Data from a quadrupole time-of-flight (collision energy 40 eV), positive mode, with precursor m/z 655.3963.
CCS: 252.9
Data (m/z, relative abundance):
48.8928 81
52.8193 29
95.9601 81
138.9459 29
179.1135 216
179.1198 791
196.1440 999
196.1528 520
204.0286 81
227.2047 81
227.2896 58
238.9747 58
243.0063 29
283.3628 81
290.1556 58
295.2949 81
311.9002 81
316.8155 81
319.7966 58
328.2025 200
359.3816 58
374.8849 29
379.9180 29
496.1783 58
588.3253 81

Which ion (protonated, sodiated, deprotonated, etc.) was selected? [2M+H]+. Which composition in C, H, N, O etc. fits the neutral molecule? C19H25N3O2. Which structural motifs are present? amide, benzene ring, pyrazole. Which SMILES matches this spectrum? CCC(CC)n1nc(C(=O)NC2COc3ccc(C)cc32)cc1C.
